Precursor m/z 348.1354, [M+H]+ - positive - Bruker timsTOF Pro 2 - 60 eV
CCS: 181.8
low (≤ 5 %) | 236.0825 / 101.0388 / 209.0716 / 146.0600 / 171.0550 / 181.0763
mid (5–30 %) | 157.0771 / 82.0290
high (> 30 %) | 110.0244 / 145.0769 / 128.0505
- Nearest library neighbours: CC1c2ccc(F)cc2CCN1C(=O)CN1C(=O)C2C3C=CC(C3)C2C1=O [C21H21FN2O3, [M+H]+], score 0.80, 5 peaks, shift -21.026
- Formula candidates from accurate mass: C20H17N3O3 (+3.3 ppm), C14H25ClF3NOS (-4.7 ppm), C10H23F2N5O2S2 (+5.8 ppm); 75 CHNOPSFCl formulas within 10 ppm
- Best-fit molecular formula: C20H17N3O3
- Double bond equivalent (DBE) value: 14
- What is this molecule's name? 2-{3,5-dioxo-4-azatricyclo[5.2.1.0,2,6]dec-8-en-4-yl}-N-(quinolin-2-yl)acetamide
- Output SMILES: O=C(CN1C(=O)C2C3C=CC(C3)C2C1=O)Nc1ccc2ccccc2n1
